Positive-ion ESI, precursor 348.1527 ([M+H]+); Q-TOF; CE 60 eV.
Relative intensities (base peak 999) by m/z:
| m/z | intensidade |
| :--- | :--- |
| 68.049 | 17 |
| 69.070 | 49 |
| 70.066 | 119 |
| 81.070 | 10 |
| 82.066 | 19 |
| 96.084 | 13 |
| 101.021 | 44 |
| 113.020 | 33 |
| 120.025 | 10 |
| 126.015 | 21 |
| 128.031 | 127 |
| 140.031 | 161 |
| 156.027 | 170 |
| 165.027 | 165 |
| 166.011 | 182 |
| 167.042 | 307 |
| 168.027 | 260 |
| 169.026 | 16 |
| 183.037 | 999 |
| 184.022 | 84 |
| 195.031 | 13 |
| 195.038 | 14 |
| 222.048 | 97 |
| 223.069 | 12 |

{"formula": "C18H19F2N3O2", "smiles": "c1(F)cc2ncn(CC(=O)N(C3CC3)C(C)C3CC3)c(=O)c2cc1F"}
